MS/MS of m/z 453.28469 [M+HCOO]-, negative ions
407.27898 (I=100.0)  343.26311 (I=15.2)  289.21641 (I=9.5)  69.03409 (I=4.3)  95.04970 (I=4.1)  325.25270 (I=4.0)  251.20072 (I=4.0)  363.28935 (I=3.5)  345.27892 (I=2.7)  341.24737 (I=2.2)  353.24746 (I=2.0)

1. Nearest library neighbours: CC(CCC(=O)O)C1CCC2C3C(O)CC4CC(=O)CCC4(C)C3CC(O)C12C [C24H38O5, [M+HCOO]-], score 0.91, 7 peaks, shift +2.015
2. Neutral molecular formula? C24H40O5
3. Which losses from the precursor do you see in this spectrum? CH2O2 (formic acid from the adduct) to 407.27898
4. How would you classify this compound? Bile acids, alcohols and derivatives
5. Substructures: carboxylic acid; alcohol; steroid-type tetracycle
6. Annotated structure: CC(CCC(=O)O)C1CCC2C3C(O)CC4CC(O)CCC4(C)C3CC(O)C12C
7. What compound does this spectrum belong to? cholic acid
8. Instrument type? Orbitrap ID-X
9. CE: stepped or merged NCE 15/20/60
